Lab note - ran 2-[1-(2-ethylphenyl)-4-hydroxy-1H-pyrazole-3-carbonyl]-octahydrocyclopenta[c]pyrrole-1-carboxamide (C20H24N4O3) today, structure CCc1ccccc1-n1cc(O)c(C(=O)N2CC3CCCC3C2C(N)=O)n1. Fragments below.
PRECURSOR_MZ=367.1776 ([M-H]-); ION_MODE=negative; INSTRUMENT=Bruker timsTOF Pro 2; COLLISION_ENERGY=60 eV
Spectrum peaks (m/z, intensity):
Tall, > 30 %: 130.0662. Medium, 5–30 %: 179.0819 [C9H11N2O2-]	154.0868	132.0814	116.0501 [C8H6N-]. Short, ≤ 5 %: 160.0764	206.0924 [C10H12N3O2-]	145.0539	128.0502	159.0690	146.0362	153.1033 [C8H13N2O-].
